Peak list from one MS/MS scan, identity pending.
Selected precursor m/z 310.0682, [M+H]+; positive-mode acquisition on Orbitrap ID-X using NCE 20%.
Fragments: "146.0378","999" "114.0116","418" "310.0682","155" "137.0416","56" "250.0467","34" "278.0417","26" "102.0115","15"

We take [M+H]+, so the intact neutral weighs 310.0682 - 1.0073 = 309.0609 Da.
Against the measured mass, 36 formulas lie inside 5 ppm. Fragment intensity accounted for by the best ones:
C13H15N3O2S2 +1.1 ppm, 100%
C10H16FN3O3S2 -2.5 ppm, 100%
C11H17FNO4PS +3.0 ppm, 100%
C8H10F3N7OS -3.4 ppm, 98%
C10H13F2N3O4S +4.7 ppm, 98%
Tied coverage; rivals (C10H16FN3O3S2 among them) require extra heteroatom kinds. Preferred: C13H15N3O2S2, +1.1 ppm, RDBE 8.
Working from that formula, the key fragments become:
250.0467 C11H12N3S2+, loss of C2H4O2
146.0378 C4H8N3OS+, loss of C9H8OS
137.0416 C8H9S+, loss of C5H7N3O2S
114.0116 C3H4N3S+, loss of C10H12O2S
Conclusion: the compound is COCc1nnc(NC(=O)CSc2ccc(C)cc2)s1, formula C13H15N3O2S2.
